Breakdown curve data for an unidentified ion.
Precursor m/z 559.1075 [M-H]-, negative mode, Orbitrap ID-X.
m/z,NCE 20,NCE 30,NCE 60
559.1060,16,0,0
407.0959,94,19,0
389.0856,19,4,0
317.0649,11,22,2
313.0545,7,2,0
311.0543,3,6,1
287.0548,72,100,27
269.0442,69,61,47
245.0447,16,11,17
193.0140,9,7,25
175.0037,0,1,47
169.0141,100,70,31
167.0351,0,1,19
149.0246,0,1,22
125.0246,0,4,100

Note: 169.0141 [C7H5O5-] is the top peak at low CE, replaced by 125.0246 [C6H5O3-] once the energy is high.
fragments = 407.0959 C19H19O10-; 389.0856 C19H17O9-; 317.0649 C16H13O7-; 287.0548 C15H11O6-; 269.0442 C15H9O5-; 245.0447 C13H9O5-; 193.0140 C9H5O5-; 175.0037 C9H3O4-
formula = C26H24O14
class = Organic oxygen compounds > Organooxygen compounds > Carbohydrates and carbohydrate conjugates
smiles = c1(C(=O)c2c(O)cc(O)c(C3OC(CO)C(O)C(O)C3OC(=O)c3cc(O)c(O)c(O)c3)c2O)ccc(O)cc1
